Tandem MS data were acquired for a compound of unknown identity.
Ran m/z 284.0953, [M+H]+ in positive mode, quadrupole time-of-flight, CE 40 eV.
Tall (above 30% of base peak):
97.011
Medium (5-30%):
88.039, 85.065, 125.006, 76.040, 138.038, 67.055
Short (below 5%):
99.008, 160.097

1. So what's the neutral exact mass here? 283.0878
2. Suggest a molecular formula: C13H17NO4S
3. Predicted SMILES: O=C(O)CN(C(=O)Cc1cccs1)C1CCOCC1
